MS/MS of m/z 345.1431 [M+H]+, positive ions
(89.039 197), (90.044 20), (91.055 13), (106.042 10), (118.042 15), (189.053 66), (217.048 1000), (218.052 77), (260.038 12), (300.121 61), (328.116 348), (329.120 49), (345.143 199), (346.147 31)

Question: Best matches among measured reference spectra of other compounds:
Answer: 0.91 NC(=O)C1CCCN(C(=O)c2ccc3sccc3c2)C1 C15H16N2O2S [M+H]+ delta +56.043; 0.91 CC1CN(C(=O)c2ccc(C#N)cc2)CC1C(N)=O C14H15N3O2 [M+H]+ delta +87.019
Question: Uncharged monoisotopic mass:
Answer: 344.1348
Question: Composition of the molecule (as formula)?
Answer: C16H19F3N2O3
Question: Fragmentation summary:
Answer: 328.116 C16H17F3NO3+, 300.121 C15H17F3NO2+, 217.048 C10H8F3O2+, 189.053 C9H8F3O+, 89.039 C7H5+
Question: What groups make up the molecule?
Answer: amide, benzene ring, piperidine, trifluoromethyl
Question: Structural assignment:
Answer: NC(=O)C1CCCN(C(=O)c2ccc(COCC(F)(F)F)cc2)C1
Question: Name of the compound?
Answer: 1-{4-[(2,2,2-trifluoroethoxy)methyl]benzoyl}piperidine-3-carboxamide
Question: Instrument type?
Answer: Bruker timsTOF Pro 2
Question: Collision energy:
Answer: stepped 20/40/60 eV
Question: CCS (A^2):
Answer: 180.0
